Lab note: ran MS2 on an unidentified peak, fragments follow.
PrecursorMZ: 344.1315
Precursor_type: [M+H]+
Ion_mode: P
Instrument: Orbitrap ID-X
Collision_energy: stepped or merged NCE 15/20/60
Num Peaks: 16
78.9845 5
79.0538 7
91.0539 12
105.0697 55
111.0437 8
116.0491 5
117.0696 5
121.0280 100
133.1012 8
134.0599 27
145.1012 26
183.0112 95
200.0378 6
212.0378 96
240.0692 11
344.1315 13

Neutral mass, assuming [M+H]+: 344.1315 - 1.0073 = 343.1242 Da.
Q: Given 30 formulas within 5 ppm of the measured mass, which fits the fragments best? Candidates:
C19H21NO3S 0.0 ppm, 100%
C11H17N7O6 +0.6 ppm, 99%
C17H15F2N5O -0.7 ppm, 76%
C16H22FNO4S -3.3 ppm, 100%
C14H16F3N5O2 -4.0 ppm, 99%
Fragment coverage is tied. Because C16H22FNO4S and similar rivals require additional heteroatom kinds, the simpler C19H21NO3S is chosen (0.0 ppm; RDBE 10).
Assigned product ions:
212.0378 C9H10NO3S+, loss of C10H12
183.0112 C8H7O3S+, loss of C11H15N
145.1012 C11H13+, loss of C8H9NO3S
134.0599 C8H8NO+, loss of C11H14O2S
91.0539 C7H7+, loss of C12H15NO3S; benzyl/tropylium
Q: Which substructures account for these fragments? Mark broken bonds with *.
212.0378 *CN(*)C(=O)c1ccc(S(C)(=O)=O)cc1
183.0112 *C(=O)c1ccc(S(C)(=O)=O)cc1
145.1012 *CC(C)(C)C(*)c1ccccc1
91.0539 *C(*)c1ccccc1
Taken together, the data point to CC1(C)CN(C(=O)c2ccc(S(C)(=O)=O)cc2)C1c1ccccc1 (C19H21NO3S).
